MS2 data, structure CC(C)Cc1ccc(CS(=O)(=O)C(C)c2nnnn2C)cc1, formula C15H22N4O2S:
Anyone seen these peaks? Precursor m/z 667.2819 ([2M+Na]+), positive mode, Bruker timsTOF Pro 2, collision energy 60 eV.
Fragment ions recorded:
91.054   11 [C7H7+]
105.070   21 [C8H9+]
147.117   100 [C11H15+]
Ion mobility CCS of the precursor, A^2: 264.3
